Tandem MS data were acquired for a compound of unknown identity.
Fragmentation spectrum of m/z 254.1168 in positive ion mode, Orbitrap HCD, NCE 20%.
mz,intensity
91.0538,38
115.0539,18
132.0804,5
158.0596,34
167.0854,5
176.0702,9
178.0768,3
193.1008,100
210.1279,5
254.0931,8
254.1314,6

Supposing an [M+H]+ ion, M works out to 254.1168 - 1.0073 = 253.1095 Da.
Candidates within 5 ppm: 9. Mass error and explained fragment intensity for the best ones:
C6H13F2N7O2 -1.4 ppm, 96%
C16H15NO2 -3.0 ppm, 100%
C9H12FN7O +3.1 ppm, 48%
C7H17FN5O2P -3.4 ppm, 81%
Best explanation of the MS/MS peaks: C16H15NO2 (-3.0 ppm, RDBE 10).
Sub-formulas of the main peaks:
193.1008 C15H13+, loss of CH3NO2
176.0702 C10H10NO2+, loss of benzene (C6H6)
158.0596 C10H8NO+, loss of C6H8O
115.0539 C9H7+, loss of C7H9NO2
91.0538 C7H7+, loss of C9H9NO2; benzyl/tropylium
Structure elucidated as O=C1NC(C(c2ccccc2)c2ccccc2)CO1; its formula is C16H15NO2.
